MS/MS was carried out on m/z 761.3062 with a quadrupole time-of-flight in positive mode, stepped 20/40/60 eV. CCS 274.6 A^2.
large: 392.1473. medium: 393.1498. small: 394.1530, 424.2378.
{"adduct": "[2M+Na]+", "neutral_mass": "369.1576", "formula": "C21H23NO5"}
